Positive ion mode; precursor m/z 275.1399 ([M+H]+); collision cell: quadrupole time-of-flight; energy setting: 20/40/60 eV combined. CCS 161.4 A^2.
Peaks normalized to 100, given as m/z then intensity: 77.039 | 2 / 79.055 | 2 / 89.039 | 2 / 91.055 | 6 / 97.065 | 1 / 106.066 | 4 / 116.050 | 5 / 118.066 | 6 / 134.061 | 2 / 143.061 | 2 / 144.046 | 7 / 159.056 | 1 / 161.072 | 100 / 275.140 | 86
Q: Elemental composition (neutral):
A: C15H18N2O3
Q: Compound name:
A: 3-[(3-hydroxyoxan-3-yl)methyl]-8-methyl-3,4-dihydroquinazolin-4-one
Q: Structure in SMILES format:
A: Cc1cccc2c(=O)n(CC3(O)CCCOC3)cnc12
